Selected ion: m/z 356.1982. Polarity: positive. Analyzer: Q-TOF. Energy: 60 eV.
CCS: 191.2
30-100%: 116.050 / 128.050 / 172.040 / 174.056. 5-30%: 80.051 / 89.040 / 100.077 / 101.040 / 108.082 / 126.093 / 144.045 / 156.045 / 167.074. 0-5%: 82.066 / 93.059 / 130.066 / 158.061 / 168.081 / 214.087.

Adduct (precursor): [M+H]+. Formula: C20H25N3O3. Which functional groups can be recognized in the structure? amide, alcohol, tertiary amine, benzene ring, pyridine, pyrrolidine. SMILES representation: CCCOc1nc2ccccc2cc1C(=O)N1CC(N2CCC(O)C2)C1.
